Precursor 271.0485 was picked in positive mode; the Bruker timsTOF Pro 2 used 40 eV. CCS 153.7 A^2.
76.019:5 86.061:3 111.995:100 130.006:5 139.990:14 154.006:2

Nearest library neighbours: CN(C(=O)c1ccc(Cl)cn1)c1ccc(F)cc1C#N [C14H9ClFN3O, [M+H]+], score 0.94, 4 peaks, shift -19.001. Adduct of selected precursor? [M+H]+. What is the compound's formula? C11H11ClN2O4. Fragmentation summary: 139.990 C6H3ClNO+, 111.995 C5H3ClN+, 76.019 C5H2N+. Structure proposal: Clc1ccc(C(=O)N2CCOC(C(=O)O)C2)nc1.
